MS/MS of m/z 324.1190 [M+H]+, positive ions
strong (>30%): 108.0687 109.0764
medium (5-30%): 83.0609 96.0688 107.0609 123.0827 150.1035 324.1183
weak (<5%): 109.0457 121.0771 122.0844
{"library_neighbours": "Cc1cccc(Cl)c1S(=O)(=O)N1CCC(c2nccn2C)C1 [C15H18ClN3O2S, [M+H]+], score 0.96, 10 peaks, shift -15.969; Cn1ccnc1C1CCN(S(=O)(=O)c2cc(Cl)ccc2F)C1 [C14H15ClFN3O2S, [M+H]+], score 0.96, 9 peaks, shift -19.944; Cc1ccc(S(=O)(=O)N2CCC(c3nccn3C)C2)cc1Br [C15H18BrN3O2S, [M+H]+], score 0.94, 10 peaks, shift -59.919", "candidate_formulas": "C15H18FN3O2S (+4.2 ppm), C20H18FNS (-8.3 ppm), C8H21ClF2N5O2P (+8.6 ppm); 57 CHNOPSFCl formulas within 10 ppm", "formula": "C15H18FN3O2S", "diagnostic_ions": "109.0457 = fluorobenzyl", "smiles": "c1cc(F)c(C)c(S(=O)(=O)N2CCC(c3nccn3C)C2)c1", "name": "2-[1-(3-fluoro-2-methylbenzenesulfonyl)pyrrolidin-3-yl]-1-methyl-1H-imidazole", "instrument": "Bruker timsTOF Pro 2", "collision_energy": "40 eV"}
